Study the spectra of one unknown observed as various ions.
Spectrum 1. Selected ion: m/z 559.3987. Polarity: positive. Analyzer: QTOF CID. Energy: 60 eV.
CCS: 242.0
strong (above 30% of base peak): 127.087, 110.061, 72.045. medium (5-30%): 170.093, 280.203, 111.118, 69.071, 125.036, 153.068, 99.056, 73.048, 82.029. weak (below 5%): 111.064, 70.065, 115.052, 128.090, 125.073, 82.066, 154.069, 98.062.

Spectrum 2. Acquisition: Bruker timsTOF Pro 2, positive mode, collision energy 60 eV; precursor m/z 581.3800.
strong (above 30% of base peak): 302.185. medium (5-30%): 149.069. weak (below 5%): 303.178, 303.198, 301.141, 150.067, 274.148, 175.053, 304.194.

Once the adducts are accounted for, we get 279.1957 from 559.3987 as [2M+H]+, 279.1954 from 581.3800 as [2M+Na]+.
Formula: C15H25N3O2
Fragments: from the [2M+Na]+ precursor, 302.185 C15H25N3NaO2+, 149.069 C6H10N2NaO+
Smiles: CCc1cc(CNC(=O)NC(C)C2CCCCC2)on1
